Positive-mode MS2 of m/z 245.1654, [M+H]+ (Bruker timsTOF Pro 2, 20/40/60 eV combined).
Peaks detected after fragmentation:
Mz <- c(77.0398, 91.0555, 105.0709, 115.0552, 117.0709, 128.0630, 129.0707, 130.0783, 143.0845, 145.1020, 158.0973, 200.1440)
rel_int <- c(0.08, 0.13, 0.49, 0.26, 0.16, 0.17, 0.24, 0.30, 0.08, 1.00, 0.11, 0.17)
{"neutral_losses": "CH3NO (formamide (or NH3 + CO)) to 200.1440", "formula": "C15H20N2O", "smiles": "c1cc(C2CC(NC3(C(N)=O)CC3)C2)ccc1C"}
